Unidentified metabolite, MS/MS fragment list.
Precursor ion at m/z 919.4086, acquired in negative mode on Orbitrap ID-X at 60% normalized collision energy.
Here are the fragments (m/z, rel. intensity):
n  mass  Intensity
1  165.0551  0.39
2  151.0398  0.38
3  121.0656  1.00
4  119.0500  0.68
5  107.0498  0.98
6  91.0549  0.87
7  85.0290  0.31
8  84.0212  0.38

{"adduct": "[M-H]-", "formula": "C50H64O16", "smiles": "COc1cccc(C)c1C(=O)OC1CC(OC2C(O)CC(OC3CCCC4C3C=CC3CCCCC=CC5C=C(C(=O)O)C(C)CC56OC(=O)C(=C6O)OC(=O)C34C)OC2C)OC(C)C1O", "name": "Deschlorothricin"}
